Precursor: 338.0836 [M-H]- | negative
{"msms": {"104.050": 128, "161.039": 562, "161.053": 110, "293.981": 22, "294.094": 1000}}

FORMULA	C19H14FNO4
NEUTRAL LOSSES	CO2 (carbon dioxide) to 294.094
SMILES	O=C(NC(C(=O)O)c1ccccc1)c1ccc(-c2ccc(F)cc2)o1
NAME	2-{[5-(4-fluorophenyl)furan-2-yl]formamido}-2-phenylacetic acid
INSTRUMENT	Bruker timsTOF Pro 2
COLLISION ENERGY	20 eV
CCS	255.0
